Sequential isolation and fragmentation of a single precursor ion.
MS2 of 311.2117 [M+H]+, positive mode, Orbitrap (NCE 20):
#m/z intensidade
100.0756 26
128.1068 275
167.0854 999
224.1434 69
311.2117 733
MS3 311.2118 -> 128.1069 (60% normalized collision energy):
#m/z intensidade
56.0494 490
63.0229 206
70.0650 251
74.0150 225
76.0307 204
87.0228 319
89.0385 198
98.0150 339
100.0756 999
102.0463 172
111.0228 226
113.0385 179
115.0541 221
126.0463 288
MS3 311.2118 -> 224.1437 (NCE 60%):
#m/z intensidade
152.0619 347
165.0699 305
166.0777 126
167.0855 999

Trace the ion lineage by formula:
C20H27N2O+ -(C13H13N)-> C7H14NO+
C20H27N2O+ -(C4H9NO)-> C16H18N+
What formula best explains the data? C20H26N2O
Structure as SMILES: c1ccccc1-c1ccc(CNCCCN2CCOCC2)cc1
